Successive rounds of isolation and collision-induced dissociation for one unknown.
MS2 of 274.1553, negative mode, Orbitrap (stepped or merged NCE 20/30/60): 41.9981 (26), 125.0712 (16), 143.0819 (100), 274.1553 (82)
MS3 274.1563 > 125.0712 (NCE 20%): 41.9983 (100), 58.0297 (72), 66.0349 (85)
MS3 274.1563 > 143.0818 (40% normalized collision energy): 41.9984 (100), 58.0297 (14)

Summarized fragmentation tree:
C15H20N3O2- -(C9H11NO)-> C6H9N2O-
C15H20N3O2- -(C9H9N)-> C6H11N2O2-
ADDUCT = [M-H]-
FORMULA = C15H21N3O2
SMILES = O=C(CC1CNCC1O)NCc1cncc2c1CCC2
